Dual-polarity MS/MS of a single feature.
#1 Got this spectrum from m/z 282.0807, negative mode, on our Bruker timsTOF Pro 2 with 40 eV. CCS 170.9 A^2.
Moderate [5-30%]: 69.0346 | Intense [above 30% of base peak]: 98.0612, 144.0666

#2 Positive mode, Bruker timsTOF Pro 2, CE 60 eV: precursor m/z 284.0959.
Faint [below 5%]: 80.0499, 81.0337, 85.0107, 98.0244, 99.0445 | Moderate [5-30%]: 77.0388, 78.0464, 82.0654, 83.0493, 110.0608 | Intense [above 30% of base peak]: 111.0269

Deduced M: 283.0880 from 282.0807 as [M-H]-, 283.0886 from 284.0959 as [M+H]+.
MolecularFormula: C13H17NO4S. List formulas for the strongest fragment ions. from the [M-H]- precursor, 144.0666 C6H10NO3-, 98.0612 C5H8NO-, 69.0346 C4H5O-. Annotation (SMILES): c1cc(CC(=O)N2CCC(O)(C(=O)O)CC2)sc1C.
